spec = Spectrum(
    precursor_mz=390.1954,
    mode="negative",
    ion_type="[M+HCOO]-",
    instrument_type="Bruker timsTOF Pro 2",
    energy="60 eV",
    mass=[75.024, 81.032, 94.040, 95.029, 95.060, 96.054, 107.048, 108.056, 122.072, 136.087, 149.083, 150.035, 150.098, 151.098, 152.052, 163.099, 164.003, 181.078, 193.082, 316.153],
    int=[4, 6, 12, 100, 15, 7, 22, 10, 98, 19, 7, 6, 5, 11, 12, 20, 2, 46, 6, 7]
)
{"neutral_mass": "345.1965", "formula": "C18H24FN5O", "rdbe": "9", "groups": "amide; tertiary amine; benzene ring; piperidine; aryl fluoride", "name": "2-[3-(4-ethyl-4H-1,2,4-triazol-3-yl)piperidin-1-yl]-N-[(4-fluorophenyl)methyl]acetamide", "smiles": "CCn1cnnc1C1CCCN(CC(=O)NCc2ccc(F)cc2)C1"}
